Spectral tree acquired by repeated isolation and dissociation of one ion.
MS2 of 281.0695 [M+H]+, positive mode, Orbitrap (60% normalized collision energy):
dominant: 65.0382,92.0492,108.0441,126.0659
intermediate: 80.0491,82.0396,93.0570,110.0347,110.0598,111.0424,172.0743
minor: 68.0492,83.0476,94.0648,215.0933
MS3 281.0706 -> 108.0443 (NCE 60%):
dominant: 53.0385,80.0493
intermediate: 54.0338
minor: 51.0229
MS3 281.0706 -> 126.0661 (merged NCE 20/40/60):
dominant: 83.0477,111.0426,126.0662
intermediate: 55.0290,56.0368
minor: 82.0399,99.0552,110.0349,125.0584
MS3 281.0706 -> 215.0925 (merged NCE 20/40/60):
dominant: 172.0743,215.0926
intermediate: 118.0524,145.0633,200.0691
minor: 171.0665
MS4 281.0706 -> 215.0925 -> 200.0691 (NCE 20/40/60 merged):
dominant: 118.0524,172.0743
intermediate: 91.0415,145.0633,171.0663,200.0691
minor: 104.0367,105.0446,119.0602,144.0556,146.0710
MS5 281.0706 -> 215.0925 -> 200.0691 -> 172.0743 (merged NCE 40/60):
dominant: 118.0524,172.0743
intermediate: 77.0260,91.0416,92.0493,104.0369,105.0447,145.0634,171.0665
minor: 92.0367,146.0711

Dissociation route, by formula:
C11H13N4O3S+ -(C6H5NO2S)-> C5H8N3O+
{"formula": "C11H12N4O3S", "name": "sulfameter", "smiles": "COc1cnc(NS(=O)(=O)c2ccc(N)cc2)nc1"}
